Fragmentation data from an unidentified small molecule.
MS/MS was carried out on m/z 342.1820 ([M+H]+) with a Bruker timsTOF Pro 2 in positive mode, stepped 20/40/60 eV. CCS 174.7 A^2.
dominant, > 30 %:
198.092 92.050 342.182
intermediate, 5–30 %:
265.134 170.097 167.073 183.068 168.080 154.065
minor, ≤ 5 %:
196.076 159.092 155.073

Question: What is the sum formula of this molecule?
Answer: C19H23N3O3
Question: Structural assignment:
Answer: COC1CC(C(N)=O)N(Cc2ccccc2OCc2cccnc2)C1
